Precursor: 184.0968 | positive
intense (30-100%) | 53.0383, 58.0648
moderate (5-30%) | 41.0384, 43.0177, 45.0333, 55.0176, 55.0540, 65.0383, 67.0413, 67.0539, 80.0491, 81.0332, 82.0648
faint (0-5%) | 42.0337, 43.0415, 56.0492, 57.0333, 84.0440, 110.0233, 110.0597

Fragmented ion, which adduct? [M+H]+. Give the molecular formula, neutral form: C9H13NO3. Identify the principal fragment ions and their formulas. 58.0648 C3H8N+, 53.0383 C4H5+, 41.0384 C3H5+. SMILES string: O=C(O)C1(C(=O)NC2CC2)CCC1. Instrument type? Orbitrap ID-X. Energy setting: 60% (normalized).
